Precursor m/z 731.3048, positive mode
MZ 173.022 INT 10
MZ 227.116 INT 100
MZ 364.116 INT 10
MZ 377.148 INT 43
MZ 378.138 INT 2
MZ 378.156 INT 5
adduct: [2M+Na]+
formula: C20H22N2O4
fragments: 377.148 C20H22N2NaO4+, 227.116 C12H16N2NaO+, 173.022 C8H6NaO3+
rdbe: 11
smiles: c1(CN2CCCC2=O)cccc(CNC(=O)c2cccc(OC)c2O)c1
name: 2-hydroxy-3-methoxy-N-({3-[(2-oxopyrrolidin-1-yl)methyl]phenyl}methyl)benzamide
instrument: Bruker timsTOF Pro 2
collision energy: 60 eV
ccs: 259.9
